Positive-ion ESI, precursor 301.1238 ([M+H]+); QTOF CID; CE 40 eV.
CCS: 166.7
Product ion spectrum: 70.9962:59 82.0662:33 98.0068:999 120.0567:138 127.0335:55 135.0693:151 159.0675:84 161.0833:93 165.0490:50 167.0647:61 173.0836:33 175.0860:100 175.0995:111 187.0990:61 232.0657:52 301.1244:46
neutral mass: 300.1157
precursor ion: C14H17N6S+
fragments: 175.0995 C9H11N4+, 175.0860 C8H9N5+, 161.0833 C8H9N4+, 120.0567 C6H6N3+, 98.0068 C4H4NS+
formula: C14H16N6S
rdbe: 10
groups: tertiary amine, aniline nitrogen, pyrrolidine, imidazole, thiazole
smiles: n1c(NC2CCN(Cc3cscn3)C2)ccc2nccn12
name: N-{imidazo[1,2-b]pyridazin-6-yl}-1-[(1,3-thiazol-4-yl)methyl]pyrrolidin-3-amine
